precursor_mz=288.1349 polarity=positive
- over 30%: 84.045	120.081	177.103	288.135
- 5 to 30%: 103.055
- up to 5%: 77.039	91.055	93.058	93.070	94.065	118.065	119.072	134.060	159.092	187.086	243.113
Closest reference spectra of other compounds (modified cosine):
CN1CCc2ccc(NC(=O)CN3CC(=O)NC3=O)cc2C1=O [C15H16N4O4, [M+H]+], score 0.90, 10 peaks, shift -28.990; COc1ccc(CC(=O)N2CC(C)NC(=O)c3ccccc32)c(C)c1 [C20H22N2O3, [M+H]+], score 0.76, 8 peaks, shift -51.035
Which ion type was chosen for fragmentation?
[M+H]+
Elemental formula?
C15H17N3O3
Major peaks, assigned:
177.103 C10H13N2O+; 120.081 C8H10N+; 118.065 C8H8N+; 103.055 C8H7+; 84.045 C4H6NO+
Which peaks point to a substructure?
91.055 = benzyl/tropylium, 77.039 = phenyl
Annotated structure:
CN1CCc2ccc(NC(=O)C3CCC(=O)N3)cc2C1=O
Chemical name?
N-(2-methyl-1-oxo-1,2,3,4-tetrahydroisoquinolin-7-yl)-5-oxopyrrolidine-2-carboxamide
Instrument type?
Bruker timsTOF Pro 2
CE:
20/40/60 eV combined
CCS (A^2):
162.6
